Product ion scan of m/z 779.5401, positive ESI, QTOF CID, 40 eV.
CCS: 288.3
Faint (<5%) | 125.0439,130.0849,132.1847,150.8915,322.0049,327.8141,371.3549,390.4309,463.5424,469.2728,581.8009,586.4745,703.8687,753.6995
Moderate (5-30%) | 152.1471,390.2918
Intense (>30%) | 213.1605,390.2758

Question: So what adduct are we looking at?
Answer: [2M+H]+
Question: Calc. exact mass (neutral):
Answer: 389.2678
Question: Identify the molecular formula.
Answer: C22H35N3O3
Question: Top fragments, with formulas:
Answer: 390.2758 C22H36N3O3+; 213.1605 C11H21N2O2+
Question: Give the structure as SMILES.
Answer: O=C(NCCC(=O)N1CCC2(CCCOC2)C1)NC12CC3CC(CC(C3)C1)C2
